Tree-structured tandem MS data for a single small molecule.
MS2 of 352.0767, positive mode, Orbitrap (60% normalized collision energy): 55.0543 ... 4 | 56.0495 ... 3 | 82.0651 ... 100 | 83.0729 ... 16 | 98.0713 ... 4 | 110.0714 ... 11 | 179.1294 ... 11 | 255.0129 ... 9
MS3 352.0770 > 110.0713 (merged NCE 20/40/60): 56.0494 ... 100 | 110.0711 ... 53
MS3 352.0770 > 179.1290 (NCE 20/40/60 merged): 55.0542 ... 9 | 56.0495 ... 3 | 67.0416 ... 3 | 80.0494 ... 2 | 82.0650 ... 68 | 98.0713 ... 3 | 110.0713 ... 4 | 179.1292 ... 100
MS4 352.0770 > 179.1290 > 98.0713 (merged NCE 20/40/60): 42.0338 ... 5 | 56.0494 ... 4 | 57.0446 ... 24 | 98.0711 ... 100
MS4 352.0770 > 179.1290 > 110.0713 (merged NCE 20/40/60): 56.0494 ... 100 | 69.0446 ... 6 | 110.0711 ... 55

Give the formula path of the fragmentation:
C14H19BrN5O+ -(C9H11BrN2O)-> C5H8N3+
C14H19BrN5O+ -(C5H4BrNO)-> C9H15N4+ -(C5H7N)-> C4H8N3+
C14H19BrN5O+ -(C5H4BrNO)-> C9H15N4+ -(C4H7N)-> C5H8N3+
{"adduct": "[M+H]+", "formula": "C14H18BrN5O", "smiles": "Cc1nnc(CN2CCC(Oc3ccncc3Br)C2)n1C"}
